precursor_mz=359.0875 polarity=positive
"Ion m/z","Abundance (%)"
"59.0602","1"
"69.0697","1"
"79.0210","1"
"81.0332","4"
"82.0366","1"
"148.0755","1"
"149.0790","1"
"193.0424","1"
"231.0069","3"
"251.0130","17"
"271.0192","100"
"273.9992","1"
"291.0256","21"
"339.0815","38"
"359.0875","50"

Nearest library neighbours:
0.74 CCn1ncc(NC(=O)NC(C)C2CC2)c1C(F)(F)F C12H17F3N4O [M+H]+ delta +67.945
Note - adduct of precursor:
[M+H]+
What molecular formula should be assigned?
C15H14ClF3N4O
What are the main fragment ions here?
339.0815 C15H14ClF2N4O+; 291.0256 C10H7ClF3N4O+; 271.0192 C10H6ClF2N4O+; 251.0130 C10H5ClFN4O+; 81.0332 C5H5O+
In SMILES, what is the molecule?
O=C(NC1CCCC1)c1cnn(-c2ncccc2Cl)c1C(F)(F)F
MS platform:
Orbitrap ID-X
Energy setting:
NCE 20
